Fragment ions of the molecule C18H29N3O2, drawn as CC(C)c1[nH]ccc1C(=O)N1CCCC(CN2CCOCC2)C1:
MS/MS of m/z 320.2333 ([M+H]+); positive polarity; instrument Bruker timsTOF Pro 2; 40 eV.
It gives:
m/z	RelativeIntensity
80.050	2
93.058	3
98.097	7
100.076	3
108.081	11
136.076	100
185.165	11
